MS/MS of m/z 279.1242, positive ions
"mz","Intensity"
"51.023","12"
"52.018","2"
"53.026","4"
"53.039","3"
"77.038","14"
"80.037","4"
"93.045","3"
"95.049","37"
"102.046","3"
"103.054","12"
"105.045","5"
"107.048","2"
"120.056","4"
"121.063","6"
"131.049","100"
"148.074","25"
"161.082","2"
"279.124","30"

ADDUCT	[M+H]+
FORMULA	C16H14N4O
PRECURSOR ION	C16H15N4O+
FRAGMENTS	148.074 C7H8N4+, 131.049 C9H7O+, 77.038 C6H5+
DIAGNOSTIC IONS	77.038 = phenyl
GROUPS	benzene ring, pyridine, furan, pyrazole
SMILES	Cc1[nH]nc2ncc(NCc3ccc4occc4c3)cc12
INSTRUMENT	Orbitrap ID-X, MSn scans merged into one pseudo-MS2
COLLISION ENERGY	merged NCE 20/40/45/60
